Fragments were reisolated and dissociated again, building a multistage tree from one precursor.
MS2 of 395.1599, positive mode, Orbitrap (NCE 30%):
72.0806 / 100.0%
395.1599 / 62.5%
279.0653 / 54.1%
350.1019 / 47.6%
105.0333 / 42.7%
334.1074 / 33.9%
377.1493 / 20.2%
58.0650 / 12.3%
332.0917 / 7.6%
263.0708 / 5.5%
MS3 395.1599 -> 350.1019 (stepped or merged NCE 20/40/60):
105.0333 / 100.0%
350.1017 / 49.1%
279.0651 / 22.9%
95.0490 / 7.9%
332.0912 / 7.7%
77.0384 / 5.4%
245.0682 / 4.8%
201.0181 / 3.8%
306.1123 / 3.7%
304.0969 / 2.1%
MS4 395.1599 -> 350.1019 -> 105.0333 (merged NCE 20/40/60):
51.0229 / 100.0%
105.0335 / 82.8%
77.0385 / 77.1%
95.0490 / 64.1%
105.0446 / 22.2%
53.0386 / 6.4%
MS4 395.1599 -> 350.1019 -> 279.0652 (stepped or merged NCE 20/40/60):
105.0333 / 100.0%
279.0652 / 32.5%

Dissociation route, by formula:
C22H23N2O5+ -(C2H7N)-> C20H16NO5+ -(C13H11NO4)-> C7H5O+
C22H23N2O5+ -(C2H7N)-> C20H16NO5+ -(C3H5NO)-> C17H11O4+
adduct: [M+H]+
formula: C22H22N2O5
smiles: CN(C)CCN1C(=O)C(=O)C(=C(O)c2ccccc2)C1c1ccc2c(c1)OCO2
